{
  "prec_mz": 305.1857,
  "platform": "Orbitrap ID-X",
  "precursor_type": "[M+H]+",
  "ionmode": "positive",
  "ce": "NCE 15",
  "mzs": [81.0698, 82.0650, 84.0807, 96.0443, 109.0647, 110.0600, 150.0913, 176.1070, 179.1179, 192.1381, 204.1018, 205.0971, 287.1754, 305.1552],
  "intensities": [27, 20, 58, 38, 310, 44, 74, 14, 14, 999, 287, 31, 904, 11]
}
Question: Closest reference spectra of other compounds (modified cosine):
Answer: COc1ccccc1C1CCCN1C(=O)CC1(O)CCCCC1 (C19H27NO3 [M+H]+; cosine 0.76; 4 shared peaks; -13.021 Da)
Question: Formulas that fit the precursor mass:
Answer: C15H26F2N2S (-0.2 ppm), C17H24N2O3 (-0.9 ppm), C12H25ClN6O (+1.9 ppm), C12H24F4N2O2 (+3.4 ppm), C14H25FN2O4 (-4.6 ppm); 9 CHNOPSFCl formulas within 5 ppm
Question: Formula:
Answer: C17H24N2O3
Question: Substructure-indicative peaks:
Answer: 84.0807 = tetrahydropyridinium (piperidine type)
Question: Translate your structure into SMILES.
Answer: CC(O)(CC(=O)N1CCC(Oc2ccccn2)CC1)C1CC1
Question: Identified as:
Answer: 3-cyclopropyl-3-hydroxy-1-[4-(pyridin-2-yloxy)piperidin-1-yl]butan-1-one
